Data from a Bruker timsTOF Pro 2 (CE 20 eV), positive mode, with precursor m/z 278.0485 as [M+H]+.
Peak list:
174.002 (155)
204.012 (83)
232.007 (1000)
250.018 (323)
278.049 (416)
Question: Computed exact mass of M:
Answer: 277.0409
Question: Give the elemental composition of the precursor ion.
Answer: C13H12NO4S+
Question: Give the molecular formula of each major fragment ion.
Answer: 250.018 C11H8NO4S+, 232.007 C11H6NO3S+, 204.012 C10H6NO2S+, 174.002 C9H4NOS+
Question: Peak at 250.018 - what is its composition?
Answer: C11H8NO4S+
Question: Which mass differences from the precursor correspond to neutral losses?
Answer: C2H4 (ethylene) to 250.018; C2H6O (ethanol) to 232.007; C3H6O2 (C3H6O2 (methyl acetate or propionic acid)) to 204.012
Question: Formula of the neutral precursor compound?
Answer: C13H11NO4S
Question: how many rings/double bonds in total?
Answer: 9
Question: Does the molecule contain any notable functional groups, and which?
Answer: ester; benzene ring; thiazole
Question: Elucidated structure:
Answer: CCOC(=O)c1nc(-c2ccc3c(c2)OCO3)cs1
